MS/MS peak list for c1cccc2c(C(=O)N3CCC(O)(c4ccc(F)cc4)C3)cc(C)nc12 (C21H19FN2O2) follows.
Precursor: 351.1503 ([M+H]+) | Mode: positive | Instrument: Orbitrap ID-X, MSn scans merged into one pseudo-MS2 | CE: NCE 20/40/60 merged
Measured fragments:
- over 30%: 115.054 [C9H7+], 128.049 [C9H6N+], 143.073 [C10H9N+], 144.081 [C10H10N+]
- 5 to 30%: 51.023 [C4H3+], 75.023 [C6H3+], 77.038 [C6H5+], 89.039 [C7H5+], 95.049, 103.054 [C8H7+], 118.065, 172.076 [C11H10NO+]
